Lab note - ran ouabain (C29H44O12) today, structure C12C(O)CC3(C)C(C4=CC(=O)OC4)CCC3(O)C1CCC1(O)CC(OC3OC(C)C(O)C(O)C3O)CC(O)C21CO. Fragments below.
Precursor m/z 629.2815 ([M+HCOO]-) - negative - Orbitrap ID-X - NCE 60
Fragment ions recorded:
mz = { 59.014, 179.071, 135.081, 71.014, 178.063, 371.185, 309.185, 177.055, 161.097, 69.034, 83.014, 251.143, 160.089, 97.029, 283.169, 89.024, 291.174, 133.066, 149.061, 133.102 };
intensity = { 100, 52, 36, 22, 19, 18, 18, 18, 17, 15, 12, 12, 12, 12, 12, 11, 10, 10, 10, 10 };
